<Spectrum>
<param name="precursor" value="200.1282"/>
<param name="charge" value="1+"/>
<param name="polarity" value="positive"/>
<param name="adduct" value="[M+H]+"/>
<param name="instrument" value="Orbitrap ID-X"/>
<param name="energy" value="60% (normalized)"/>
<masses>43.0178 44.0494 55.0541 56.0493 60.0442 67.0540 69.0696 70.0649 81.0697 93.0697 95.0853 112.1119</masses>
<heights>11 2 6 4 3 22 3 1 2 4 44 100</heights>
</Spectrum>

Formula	C10H17NO3
Smiles	CC(=O)NC1(C(=O)O)CCCCCC1
